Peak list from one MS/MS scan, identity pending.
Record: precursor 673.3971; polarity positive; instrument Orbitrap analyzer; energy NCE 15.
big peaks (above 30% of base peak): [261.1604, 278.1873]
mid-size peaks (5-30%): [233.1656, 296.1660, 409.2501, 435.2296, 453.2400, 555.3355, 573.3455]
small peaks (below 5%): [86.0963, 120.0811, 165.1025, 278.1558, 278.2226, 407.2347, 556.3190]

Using [M+H]+, the arithmetic 673.3971 - 1.0073 gives 672.3898 Da for M.
Considering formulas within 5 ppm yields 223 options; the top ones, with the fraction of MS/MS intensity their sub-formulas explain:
C36H53FN4O7 0.0 ppm, 100%
C40H48N8O2 -0.3 ppm, 100%
C32H52N10O4S +0.7 ppm, 100%
C39H52N4O6 +1.7 ppm, 100%
The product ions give C39H52N4O6 and C40H48N8O2 the same support; formula: C39H52N4O6 (+1.7 ppm, RDBE 16).
Formulas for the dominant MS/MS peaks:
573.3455 C34H45N4O4+, loss of a Boc group, as isobutene + CO2 (C5H8O2)
453.2400 C26H33N2O5+, loss of C13H20N2O
435.2296 C26H31N2O4+, loss of C13H22N2O2
409.2501 C25H33N2O3+, loss of C14H20N2O3
278.1873 C15H24N3O2+, loss of C24H29NO4
261.1604 C15H21N2O2+, loss of C24H32N2O4
233.1656 C14H21N2O+, loss of C25H32N2O5
Observed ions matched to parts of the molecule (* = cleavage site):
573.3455 *NC(Cc1ccccc1)C(O)CC(Cc1ccccc1)C(=O)NC(CC(C)C)C(=O)NC(Cc1ccccc1)C(N)=O
278.1873 *NC(CC(C)C)C(=O)NC(Cc1ccccc1)C(N)=O
261.1604 *C(CC(C)C)C(=O)NC(Cc1ccccc1)C(N)=O
233.1656 *NC(CC(C)C)C(=O)NC(*)Cc1ccccc1
Note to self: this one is CC(C)CC(NC(=O)C(Cc1ccccc1)CC(O)C(Cc1ccccc1)NC(=O)OC(C)(C)C)C(=O)NC(Cc1ccccc1)C(N)=O, C39H52N4O6.
